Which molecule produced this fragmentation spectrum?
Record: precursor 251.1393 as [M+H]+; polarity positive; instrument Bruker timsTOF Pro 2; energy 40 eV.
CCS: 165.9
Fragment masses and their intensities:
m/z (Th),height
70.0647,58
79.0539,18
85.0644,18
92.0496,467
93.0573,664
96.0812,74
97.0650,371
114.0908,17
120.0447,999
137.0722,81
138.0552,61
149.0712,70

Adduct [M+H]+ -> M = 251.1393 - 1.0073 = 250.1320 Da
Filtering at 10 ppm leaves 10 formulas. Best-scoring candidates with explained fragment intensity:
C13H18N2O3 +1.1 ppm, 93%
C7H19N6O2P +5.2 ppm, 41%
C11H15FN6 -8.8 ppm, 42%
Since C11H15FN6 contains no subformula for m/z 138.0552, and C13H18N2O3 yields C7H8NO2+, the latter is preferred.
Result: C13H18N2O3 explains the most MS/MS signal at +1.1 ppm, RDBE 6.
Breaking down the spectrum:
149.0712 C8H9N2O+, loss of C5H10O2
138.0552 C7H8NO2+, loss of C6H11NO
137.0722 C7H9N2O+, loss of C6H10O2
120.0447 C7H6NO+, loss of C6H13NO2
97.0650 C6H9O+, loss of C7H10N2O2
96.0812 C6H10N+, loss of C7H9NO3
93.0573 C6H7N+, loss of C7H12NO3
92.0496 C6H6N+, loss of C7H13NO3
70.0647 C4H8N+, loss of C9H11NO3
What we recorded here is N-[(3-hydroxy-2-methyloxolan-3-yl)methyl]-2-(pyridin-3-yl)acetamide, with formula C13H18N2O3 and SMILES O=C(Cc1cccnc1)NCC1(O)CCOC1C.
